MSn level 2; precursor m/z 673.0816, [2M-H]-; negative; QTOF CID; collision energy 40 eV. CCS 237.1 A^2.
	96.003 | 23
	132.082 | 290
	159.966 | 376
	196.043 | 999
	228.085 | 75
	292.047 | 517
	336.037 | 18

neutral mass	337.0442
formula	C15H15NO4S2
smiles	CC1Cc2ccccc2N1S(=O)(=O)c1ccc(CC(=O)O)s1
